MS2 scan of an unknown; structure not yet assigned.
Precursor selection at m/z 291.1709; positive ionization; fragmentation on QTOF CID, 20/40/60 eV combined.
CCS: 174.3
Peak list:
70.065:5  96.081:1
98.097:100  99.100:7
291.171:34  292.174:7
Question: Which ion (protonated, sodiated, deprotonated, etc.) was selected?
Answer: [M+H]+
Question: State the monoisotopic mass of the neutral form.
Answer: 290.1630
Question: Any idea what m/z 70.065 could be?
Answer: C4H8N+
Question: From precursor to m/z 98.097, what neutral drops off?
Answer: C10H11NO3
Question: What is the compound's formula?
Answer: C16H22N2O3
Question: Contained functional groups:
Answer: ester, amide, methoxy, tertiary amine, benzene ring, piperidine
Question: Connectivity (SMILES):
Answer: COC(=O)c1ccc(C)c(NC(=O)CN2CCCCC2)c1
Question: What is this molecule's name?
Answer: methyl 4-methyl-3-[2-(piperidin-1-yl)acetamido]benzoate
